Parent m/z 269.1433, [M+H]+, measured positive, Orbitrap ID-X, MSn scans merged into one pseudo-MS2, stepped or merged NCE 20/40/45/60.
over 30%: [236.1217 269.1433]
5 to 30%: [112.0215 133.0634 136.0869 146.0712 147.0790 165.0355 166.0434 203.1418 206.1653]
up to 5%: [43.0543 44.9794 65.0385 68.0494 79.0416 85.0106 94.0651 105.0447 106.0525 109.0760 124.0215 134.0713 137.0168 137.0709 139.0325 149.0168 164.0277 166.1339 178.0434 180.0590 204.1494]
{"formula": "C12H20N4OS", "precursor_ion": "C12H21N4OS+", "fragments": "206.1653 C12H20N3+; 166.0434 C7H8N3S+; 133.0634 C7H7N3+", "smiles": "CC(C)CCNc1ncnc2c1S(=N)(=O)CCC2"}
